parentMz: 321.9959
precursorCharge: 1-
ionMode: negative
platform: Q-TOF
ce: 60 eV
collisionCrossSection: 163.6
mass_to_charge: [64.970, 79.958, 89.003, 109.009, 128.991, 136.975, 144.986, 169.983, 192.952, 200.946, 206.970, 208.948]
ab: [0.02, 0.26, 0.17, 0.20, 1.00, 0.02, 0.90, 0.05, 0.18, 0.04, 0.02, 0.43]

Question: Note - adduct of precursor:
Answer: [M-H]-
Question: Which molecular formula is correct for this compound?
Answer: C11H11ClFNO5S
Question: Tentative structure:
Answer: O=C(O)C1COCCN1S(=O)(=O)c1ccc(F)c(Cl)c1
